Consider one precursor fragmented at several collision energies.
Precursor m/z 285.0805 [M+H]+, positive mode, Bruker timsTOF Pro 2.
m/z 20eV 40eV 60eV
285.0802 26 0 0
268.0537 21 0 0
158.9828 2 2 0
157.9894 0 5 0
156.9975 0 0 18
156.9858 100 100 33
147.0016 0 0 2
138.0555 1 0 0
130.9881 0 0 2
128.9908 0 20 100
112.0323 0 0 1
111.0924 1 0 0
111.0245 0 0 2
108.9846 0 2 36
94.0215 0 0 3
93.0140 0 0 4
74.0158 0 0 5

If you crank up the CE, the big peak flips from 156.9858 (C7H3ClFO+) to 128.9908 (C6H3ClF+).
Q: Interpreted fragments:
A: 268.0537 C13H12ClFNO2+; 156.9858 C7H3ClFO+; 128.9908 C6H3ClF+
Q: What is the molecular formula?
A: C13H14ClFN2O2
Q: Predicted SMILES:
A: CC1CN(C(=O)c2ccc(F)cc2Cl)CC1C(N)=O
Q: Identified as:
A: (3S,4S)-1-(2-chloro-4-fluorobenzoyl)-4-methylpyrrolidine-3-carboxamide
